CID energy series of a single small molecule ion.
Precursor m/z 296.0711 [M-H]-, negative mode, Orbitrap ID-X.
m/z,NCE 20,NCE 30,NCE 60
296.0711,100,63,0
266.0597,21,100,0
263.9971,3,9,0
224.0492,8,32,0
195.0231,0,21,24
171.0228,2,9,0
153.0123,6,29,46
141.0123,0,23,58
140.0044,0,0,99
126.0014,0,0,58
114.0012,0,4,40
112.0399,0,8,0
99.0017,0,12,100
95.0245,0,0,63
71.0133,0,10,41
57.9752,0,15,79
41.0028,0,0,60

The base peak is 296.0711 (C12H14N3O4S-) when the collision energy is low and 99.0017 (C3H3N2S-) when it is high.
Elemental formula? C12H15N3O4S. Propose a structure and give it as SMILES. C1C(C(=O)Nc2ncc(C3(O)COC3)s2)CN1C(C)=O.
